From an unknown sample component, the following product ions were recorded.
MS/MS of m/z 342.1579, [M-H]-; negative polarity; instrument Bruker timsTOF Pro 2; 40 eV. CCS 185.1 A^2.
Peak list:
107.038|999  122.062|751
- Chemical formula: C17H21N5O3
- Candidate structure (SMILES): COc1cccc(CC(=O)NC2CC(=O)N(C)C2c2ccnn2C)n1
